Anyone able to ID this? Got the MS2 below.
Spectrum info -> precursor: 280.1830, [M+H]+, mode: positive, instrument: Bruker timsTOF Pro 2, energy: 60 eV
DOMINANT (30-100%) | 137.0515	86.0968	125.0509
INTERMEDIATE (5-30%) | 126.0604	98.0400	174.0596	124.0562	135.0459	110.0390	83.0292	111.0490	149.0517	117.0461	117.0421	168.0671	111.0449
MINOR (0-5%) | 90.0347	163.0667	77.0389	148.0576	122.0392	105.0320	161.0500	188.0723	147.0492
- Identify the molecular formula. C15H22FN3O
- Functional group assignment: amide; tertiary amine; aniline nitrogen; benzene ring; aryl fluoride
- Top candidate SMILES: C1CC1Nc1cccc(F)c1NC(=O)CN(C)C(C)C
